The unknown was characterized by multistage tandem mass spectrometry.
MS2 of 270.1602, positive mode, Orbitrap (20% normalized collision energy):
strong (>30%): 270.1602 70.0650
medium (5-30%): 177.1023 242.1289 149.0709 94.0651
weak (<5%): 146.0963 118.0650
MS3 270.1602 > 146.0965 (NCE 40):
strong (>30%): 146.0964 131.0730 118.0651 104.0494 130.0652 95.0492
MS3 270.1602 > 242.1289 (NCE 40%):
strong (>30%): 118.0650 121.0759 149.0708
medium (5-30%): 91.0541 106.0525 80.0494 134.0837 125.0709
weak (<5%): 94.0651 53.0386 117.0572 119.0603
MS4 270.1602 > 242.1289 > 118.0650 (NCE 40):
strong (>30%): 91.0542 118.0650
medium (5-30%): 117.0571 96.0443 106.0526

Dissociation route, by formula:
C16H20N3O+ -(C6H8N2O)-> C10H12N+
C16H20N3O+ -(C2H4)-> C14H16N3O+ -(C6H8N2O)-> C8H8N+
Question: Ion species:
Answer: [M+H]+
Question: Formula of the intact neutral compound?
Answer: C16H19N3O
Question: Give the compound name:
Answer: 1-{2-oxo-2-[3-(phenylamino)pyrrolidin-1-yl]ethyl}cyclopropane-1-carbonitrile
Question: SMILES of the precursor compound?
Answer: C(=O)(CC1(C#N)CC1)N1CCC(Nc2ccccc2)C1
